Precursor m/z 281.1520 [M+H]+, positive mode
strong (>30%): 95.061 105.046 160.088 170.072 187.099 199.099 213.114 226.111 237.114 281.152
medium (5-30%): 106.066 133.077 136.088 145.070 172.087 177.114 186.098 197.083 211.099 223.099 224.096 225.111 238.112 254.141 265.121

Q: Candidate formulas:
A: C17H19F3 (+3.0 ppm), C15H16N6 (+3.9 ppm), C9H18F2N6O2 (-4.3 ppm); 22 CHNOPSFCl formulas within 10 ppm
Q: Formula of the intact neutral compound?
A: C15H16N6
Q: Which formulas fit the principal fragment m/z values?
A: 265.121 C14H13N6+, 187.099 C10H11N4+, 172.087 C10H10N3+, 170.072 C10H8N3+, 95.061 C5H7N2+
Q: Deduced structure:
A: Cc1cc(Nc2cnn(C)c2C)nc(-c2ccccn2)n1
Q: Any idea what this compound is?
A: N-(1,5-dimethyl-1H-pyrazol-4-yl)-6-methyl-2-(pyridin-2-yl)pyrimidin-4-amine
Q: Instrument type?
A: Bruker timsTOF Pro 2
Q: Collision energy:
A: 40 eV
Q: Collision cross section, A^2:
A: 169.6
